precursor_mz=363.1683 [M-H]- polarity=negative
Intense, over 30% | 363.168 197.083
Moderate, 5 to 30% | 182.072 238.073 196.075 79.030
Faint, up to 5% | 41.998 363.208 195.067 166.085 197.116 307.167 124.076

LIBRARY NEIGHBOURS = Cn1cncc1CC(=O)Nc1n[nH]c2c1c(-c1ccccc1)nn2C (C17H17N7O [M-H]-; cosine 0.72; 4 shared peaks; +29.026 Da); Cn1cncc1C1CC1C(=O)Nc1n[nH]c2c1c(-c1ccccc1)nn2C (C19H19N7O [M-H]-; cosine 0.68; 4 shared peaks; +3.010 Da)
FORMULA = C18H20N8O
FRAGMENTS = 238.073 C12H8N5O-; 197.083 C11H9N4-; 196.075 C11H8N4-; 182.072 C11H8N3-
RDBE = 13
SMILES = C(=O)(Nc1[nH]nc2c1c(-c1ccccc1)nn2C)c1nnn(C(C)C)c1C
INSTRUMENT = Orbitrap ID-X
COLLISION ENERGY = 20% (normalized)
